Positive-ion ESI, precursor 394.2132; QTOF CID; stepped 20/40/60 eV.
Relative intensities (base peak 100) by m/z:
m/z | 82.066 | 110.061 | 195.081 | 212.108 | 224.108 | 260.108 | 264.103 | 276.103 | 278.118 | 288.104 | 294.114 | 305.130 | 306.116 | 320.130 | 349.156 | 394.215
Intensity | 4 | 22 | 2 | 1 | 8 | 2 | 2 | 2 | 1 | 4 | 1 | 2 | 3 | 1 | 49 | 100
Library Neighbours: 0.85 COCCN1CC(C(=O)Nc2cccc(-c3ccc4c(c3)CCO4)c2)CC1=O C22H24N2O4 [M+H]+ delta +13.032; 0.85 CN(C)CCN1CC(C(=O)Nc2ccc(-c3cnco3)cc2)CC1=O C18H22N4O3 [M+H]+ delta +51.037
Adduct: [M+H]+
Candidate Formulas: C23H27N3O3 (+1.7 ppm), C28H27NO (-8.5 ppm), C20H37Cl2NS (+9.0 ppm), C15H28FN5O6 (+9.1 ppm); 62 CHNOPSFCl formulas within 10 ppm
Formula: C23H27N3O3
Neutral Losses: C2H7N (dimethylamine or ethylamine) to 349.156
Groups: amide, lactam, tertiary amine, benzene ring
Smiles: CN(C)CCN1CC(C(=O)Nc2cccc(-c3ccc4c(c3)CCO4)c2)CC1=O
